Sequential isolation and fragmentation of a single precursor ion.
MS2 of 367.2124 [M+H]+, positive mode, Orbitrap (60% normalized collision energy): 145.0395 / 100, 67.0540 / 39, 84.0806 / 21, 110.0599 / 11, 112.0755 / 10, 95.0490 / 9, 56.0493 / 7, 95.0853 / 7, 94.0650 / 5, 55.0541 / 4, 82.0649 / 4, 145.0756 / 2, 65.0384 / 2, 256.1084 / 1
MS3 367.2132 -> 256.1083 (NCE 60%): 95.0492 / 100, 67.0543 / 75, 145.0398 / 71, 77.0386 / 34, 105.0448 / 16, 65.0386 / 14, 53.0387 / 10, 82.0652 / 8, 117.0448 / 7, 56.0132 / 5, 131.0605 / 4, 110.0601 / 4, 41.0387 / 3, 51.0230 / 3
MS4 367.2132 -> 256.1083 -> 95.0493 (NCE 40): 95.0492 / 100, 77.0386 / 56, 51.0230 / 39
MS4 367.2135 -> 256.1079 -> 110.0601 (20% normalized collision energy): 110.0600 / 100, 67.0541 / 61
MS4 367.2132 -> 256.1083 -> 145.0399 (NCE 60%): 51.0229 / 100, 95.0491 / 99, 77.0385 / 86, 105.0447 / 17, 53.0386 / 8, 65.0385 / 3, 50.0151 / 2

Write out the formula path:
C21H27N4O2+ -(C7H13N)-> C14H14N3O2+ -(C8H7N3O)-> C6H7O+
C21H27N4O2+ -(C7H13N)-> C14H14N3O2+ -(C8H6N2O)-> C6H8NO+
C21H27N4O2+ -(C7H13N)-> C14H14N3O2+ -(C6H9NO)-> C8H5N2O+
Molecular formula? C21H26N4O2
Structural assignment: O=C(NCCC1=CCCC1)N1CCC(c2nc(-c3ccccc3)no2)CC1
Common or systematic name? N-[2-(cyclopent-1-en-1-yl)ethyl]-4-(3-phenyl-1,2,4-oxadiazol-5-yl)piperidine-1-carboxamide
